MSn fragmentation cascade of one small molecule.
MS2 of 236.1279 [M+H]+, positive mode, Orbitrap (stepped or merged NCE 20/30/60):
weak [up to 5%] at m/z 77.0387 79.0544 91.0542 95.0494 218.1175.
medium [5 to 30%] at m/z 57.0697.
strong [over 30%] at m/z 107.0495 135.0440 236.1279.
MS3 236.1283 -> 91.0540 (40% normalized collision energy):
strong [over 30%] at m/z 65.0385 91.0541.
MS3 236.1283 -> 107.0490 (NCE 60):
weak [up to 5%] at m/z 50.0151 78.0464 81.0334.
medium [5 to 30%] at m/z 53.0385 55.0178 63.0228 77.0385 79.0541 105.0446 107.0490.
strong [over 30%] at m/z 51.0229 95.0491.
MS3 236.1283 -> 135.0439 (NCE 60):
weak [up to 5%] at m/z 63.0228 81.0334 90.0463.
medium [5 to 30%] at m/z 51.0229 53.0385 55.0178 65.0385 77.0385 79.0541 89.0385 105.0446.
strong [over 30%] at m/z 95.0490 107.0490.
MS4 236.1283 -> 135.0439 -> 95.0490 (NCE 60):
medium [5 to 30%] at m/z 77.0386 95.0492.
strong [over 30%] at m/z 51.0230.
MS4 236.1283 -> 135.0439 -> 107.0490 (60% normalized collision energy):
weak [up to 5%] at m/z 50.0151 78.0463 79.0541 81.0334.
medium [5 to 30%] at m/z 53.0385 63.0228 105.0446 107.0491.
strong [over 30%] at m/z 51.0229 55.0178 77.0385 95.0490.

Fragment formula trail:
C13H18NO3+ -(C6H11NO3)-> C7H7+
C13H18NO3+ -(C6H11NO2)-> C7H7O+
C13H18NO3+ -(C5H11NO)-> C8H7O2+ -(C2O)-> C6H7O+
C13H18NO3+ -(C5H11NO)-> C8H7O2+ -(CO)-> C7H7O+
Anyone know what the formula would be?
C13H17NO3
Name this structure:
4-[(2,2-DIMETHYLPROPANAMIDO)METHYL]BENZOIC ACID
Elucidated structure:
CC(C)(C)C(=O)NCc1ccc(C(=O)O)cc1
